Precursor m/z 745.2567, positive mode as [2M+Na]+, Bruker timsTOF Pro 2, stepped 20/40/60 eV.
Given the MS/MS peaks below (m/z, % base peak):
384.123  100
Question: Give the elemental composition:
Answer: C19H20FNO5
Question: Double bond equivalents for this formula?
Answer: 10
